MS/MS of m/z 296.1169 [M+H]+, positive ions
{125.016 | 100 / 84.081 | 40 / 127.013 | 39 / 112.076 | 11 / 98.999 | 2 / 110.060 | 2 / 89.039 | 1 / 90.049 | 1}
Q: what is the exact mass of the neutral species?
295.1088
What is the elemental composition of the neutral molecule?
C14H18ClN3O2
Enter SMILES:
C(=O)(NCc1ccccc1Cl)C1CCCN(C(N)=O)C1
Instrument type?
Bruker timsTOF Pro 2
Which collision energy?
40 eV
Collision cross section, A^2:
165.6
